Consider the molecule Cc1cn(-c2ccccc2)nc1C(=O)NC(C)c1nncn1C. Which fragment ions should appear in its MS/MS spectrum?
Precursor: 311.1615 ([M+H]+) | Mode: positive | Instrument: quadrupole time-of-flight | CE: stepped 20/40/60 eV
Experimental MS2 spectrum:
**>30%** 185.071 [C11H9N2O+]
**5-30%** 84.056 [C3H6N3+],110.072 [C5H8N3+],130.065,142.053 [C9H6N2+],228.113 [C13H14N3O+],311.162 [C16H19N6O+]
**<5%** 128.050 [C9H6N+]
Collision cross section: 181.7
